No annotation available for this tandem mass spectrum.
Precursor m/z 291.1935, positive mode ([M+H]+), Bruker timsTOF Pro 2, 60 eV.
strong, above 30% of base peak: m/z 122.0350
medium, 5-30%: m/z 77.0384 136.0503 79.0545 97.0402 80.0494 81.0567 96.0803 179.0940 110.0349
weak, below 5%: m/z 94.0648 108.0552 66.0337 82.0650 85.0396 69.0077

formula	C14H22N6O
smiles	CN1CCn2nc(NC(=O)N3CC4CCC4(N)C3)cc2C1
